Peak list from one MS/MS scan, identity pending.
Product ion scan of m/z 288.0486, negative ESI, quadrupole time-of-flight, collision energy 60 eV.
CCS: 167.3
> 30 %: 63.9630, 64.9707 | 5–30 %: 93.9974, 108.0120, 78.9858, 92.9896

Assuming [M-H]-, what neutral mass results? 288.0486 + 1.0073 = 289.0559 Da.
48 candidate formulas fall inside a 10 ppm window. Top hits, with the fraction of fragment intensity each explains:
C10H15N3O3S2 +1.4 ppm, 100%
C7H16FN3O4S2 -2.6 ppm, 100%
C15H12FNO2S -4.8 ppm, 100%
C9H20ClNO3S2 -5.0 ppm, 100%
Equal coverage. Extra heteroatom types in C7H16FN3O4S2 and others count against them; C10H15N3O3S2 stands (+1.4 ppm, RDBE 5).
Which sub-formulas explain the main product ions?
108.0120 C2H6NO2S-, loss of C8H8N2OS
93.9974 CH4NO2S-, loss of C9H10N2OS
78.9858 CH3O2S-, loss of C9H11N3OS
64.9707 HO2S-, loss of C10H13N3OS
63.9630 O2S-, loss of C10H14N3OS
The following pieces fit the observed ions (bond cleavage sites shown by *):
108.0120 *CS(=O)(=O)NC
93.9974 *S(=O)(=O)NC
78.9858 *CS(*)(=O)=O
Identified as CNS(=O)(=O)CCNC(=O)c1csc(C2CC2)n1 (molecular formula C10H15N3O3S2).
